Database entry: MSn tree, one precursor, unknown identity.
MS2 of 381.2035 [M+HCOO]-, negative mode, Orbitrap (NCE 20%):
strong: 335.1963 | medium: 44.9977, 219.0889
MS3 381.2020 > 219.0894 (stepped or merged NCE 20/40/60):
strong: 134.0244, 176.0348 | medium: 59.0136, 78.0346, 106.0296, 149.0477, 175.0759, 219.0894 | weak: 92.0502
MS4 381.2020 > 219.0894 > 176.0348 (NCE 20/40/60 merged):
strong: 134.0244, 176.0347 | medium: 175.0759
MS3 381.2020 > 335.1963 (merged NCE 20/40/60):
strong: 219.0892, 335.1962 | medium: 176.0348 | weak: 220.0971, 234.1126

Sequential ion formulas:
C19H29N2O6- -(C7H16NO3)-> C12H13NO3- -(C3H7)-> C9H6NO3-
C19H29N2O6- -(CH2O2)-> C18H27N2O4-
{"formula": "C18H28N2O4", "smiles": "CCCC(=O)Nc1ccc(OCC(O)CNC(C)C)c(C(C)=O)c1", "name": "acebutolol"}
